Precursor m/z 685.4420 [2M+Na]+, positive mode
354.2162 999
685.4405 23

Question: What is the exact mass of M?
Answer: 331.2260
Question: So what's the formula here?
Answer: C19H29N3O2
Question: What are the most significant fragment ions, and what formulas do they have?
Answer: 354.2162 C19H29N3NaO2+
Question: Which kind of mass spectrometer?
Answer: Bruker timsTOF Pro 2
Question: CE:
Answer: 20 eV
Question: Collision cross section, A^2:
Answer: 277.1
